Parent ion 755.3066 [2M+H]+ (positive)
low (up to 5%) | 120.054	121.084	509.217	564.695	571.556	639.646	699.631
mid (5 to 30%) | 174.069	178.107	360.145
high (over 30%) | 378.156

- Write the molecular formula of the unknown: C20H19N5O3
- What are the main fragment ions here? 378.156 C20H20N5O3+
- Give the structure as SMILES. O=C(CCc1nc(-c2ccccn2)no1)Nc1ccc2c(c1)CCCC(=O)N2
- Instrument: Bruker timsTOF Pro 2
- Energy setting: 40 eV
- CCS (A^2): 267.9
